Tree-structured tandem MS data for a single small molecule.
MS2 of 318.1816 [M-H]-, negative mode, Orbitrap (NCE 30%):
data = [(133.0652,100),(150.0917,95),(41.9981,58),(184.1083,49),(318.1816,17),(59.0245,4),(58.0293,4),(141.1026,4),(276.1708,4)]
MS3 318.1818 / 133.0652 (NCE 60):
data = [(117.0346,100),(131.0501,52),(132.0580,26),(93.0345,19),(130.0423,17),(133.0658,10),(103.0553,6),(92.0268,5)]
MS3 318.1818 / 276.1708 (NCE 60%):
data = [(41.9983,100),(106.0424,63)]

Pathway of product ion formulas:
C17H24N3O3-, minus C8H15N3O2 gives C9H9O-
C17H24N3O3-, minus C2H2O gives C15H22N3O2-
Based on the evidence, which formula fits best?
C17H25N3O3
Propose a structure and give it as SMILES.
CC(=O)N1CCC(NC(=O)NC(C)Cc2ccc(O)cc2)CC1
